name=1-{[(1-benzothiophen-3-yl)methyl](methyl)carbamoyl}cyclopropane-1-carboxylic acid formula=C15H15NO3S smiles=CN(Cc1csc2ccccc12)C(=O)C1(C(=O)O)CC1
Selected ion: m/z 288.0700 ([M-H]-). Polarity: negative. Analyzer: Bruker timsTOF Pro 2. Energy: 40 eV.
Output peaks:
133.012, int 100
147.027, int 20
84.047, int 9
185.042, int 8
160.022, int 6
174.037, int 6
176.052, int 3
187.059, int 2
203.053, int 2
146.020, int 2
CCS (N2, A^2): 170.4
